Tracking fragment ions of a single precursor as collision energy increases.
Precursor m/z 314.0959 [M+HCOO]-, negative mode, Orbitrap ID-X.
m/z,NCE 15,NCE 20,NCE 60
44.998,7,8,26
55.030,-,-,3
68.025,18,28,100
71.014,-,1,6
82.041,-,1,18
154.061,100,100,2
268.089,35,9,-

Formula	C12H13F2N3O2
Smiles	CC(O)C(O)(Cn1cncn1)c1ccc(F)cc1F
